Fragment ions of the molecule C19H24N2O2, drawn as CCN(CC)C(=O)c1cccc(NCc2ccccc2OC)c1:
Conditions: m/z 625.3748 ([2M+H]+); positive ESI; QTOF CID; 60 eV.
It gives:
121.0649;100
240.1022;31
91.0545;21
205.1343;11
93.0703;8
100.0757;4
313.1902;4
212.1071;4
